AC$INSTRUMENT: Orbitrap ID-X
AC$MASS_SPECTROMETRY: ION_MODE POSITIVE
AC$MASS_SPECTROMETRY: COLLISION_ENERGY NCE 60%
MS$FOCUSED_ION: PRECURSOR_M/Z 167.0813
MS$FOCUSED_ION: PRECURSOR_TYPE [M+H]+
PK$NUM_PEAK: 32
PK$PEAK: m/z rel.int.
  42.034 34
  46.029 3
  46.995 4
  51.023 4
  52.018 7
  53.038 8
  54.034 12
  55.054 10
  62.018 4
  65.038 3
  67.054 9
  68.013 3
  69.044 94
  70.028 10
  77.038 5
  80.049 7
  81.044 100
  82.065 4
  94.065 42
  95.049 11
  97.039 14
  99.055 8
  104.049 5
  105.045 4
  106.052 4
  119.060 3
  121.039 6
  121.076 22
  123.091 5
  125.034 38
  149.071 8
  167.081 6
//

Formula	C8H10N2O2
Smiles	n12ncc(C(=O)O)c1CCCC2
